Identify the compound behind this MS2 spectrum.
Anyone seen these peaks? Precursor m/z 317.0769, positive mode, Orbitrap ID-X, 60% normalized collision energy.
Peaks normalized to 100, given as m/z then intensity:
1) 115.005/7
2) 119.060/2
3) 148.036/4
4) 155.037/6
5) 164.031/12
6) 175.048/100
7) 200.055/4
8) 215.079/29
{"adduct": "[M+H]+", "formula": "C13H12ClF3N4", "smiles": "FC(F)(F)c1ccc(N2CC(Cn3cc(Cl)cn3)C2)nc1", "name": "2-{3-[(4-chloro-1H-pyrazol-1-yl)methyl]azetidin-1-yl}-5-(trifluoromethyl)pyridine"}
